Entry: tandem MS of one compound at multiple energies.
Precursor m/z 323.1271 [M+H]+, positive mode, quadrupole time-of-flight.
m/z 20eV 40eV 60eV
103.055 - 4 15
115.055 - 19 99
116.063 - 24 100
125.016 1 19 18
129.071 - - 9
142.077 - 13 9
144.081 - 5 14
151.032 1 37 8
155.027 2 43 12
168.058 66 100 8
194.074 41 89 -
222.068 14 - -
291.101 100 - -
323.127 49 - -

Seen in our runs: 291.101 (C14H16ClN4O+) tops the low-energy scan, 116.063 (C9H8+) tops the high-energy scan.
Question: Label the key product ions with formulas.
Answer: 291.101 C14H16ClN4O+, 222.068 C12H13ClNO+, 194.074 C11H13ClN+, 168.058 C9H11ClN+, 155.027 C8H8ClO+, 151.032 C9H8Cl+, 144.081 C10H10N+, 125.016 C7H6Cl+
Question: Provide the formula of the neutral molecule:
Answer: C15H19ClN4O2
Question: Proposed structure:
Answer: COC(c1ccc(Cl)cc1)C(C)NC(=O)C(C)n1cncn1
